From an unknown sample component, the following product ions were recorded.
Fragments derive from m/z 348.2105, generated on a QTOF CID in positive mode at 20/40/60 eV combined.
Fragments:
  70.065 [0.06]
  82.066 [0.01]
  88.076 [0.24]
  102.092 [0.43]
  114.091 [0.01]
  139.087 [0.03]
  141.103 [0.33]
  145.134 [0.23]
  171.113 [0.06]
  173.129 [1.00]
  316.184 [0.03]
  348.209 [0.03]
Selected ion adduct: [M+H]+
Molecular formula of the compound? C16H27F2N3O3
Substructures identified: lactam; methoxy; urea
SMILES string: COCCN1CCCN(C(=O)NCC2CCC(F)(F)CC2)CC1=O
